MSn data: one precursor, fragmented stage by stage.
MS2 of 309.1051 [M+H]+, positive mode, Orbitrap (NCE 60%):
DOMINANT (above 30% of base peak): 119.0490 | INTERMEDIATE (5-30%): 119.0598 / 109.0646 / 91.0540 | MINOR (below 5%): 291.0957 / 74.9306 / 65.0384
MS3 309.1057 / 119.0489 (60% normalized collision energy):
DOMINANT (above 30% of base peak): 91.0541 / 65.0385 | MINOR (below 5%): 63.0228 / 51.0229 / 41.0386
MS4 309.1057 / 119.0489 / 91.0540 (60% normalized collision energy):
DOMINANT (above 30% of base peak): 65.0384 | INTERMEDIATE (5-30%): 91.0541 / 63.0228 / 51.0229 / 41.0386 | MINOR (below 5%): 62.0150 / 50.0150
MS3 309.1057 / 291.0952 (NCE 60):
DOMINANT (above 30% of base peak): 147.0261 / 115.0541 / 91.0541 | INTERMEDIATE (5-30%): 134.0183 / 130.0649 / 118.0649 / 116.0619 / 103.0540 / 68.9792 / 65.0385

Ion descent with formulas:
C18H17N2OS+, minus C10H10N2S gives C8H7O+, minus CO gives C7H7+
C18H17N2OS+, minus H2O gives C18H15N2S+
Formula	C18H16N2OS
Smiles	c1ccc(Cc2cnc(NC(=O)c3ccc(C)cc3)s2)cc1
